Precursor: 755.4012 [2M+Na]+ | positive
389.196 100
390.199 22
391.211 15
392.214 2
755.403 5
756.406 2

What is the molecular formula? C21H26N4O2. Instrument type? Bruker timsTOF Pro 2. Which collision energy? 20 eV. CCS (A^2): 275.1.
